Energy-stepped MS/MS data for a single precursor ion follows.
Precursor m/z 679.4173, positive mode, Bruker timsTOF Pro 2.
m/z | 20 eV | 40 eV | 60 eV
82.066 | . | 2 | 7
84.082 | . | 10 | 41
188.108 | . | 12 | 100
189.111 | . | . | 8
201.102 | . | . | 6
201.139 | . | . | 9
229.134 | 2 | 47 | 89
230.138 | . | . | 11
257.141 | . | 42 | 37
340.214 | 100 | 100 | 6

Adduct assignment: [2M+H]+. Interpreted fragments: 340.214 C19H26N5O+; 257.141 C14H17N4O+; 84.082 C5H10N+. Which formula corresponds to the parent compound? C19H25N5O. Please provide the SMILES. Cc1ccc2c(c1)CCCN2C(=O)c1nnn(C2CCNCC2)c1C.
